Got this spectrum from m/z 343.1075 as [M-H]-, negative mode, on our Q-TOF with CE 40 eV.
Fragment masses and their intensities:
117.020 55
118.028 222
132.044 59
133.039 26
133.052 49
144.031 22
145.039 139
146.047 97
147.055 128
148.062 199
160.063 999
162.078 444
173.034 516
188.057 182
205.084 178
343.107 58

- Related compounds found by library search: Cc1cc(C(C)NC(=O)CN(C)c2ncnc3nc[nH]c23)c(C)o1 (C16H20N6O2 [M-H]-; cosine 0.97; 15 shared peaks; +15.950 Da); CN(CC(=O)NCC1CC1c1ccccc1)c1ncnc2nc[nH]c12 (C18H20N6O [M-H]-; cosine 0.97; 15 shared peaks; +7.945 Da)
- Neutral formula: C16H17ClN6O
- Substructures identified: amide, benzene ring, imidazole, pyrimidine, aryl chloride
- Tentative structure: CN(CC(=O)NCCc1ccc(Cl)cc1)c1ncnc2nc[nH]c12
